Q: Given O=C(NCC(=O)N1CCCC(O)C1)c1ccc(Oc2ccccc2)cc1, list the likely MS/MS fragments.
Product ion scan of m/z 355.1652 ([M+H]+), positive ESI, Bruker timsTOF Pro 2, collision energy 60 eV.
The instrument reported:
77.0389 3
84.0809 27
102.0915 10
115.0547 54
121.0287 3
141.0706 100
168.0578 6
169.0650 8
197.0606 68
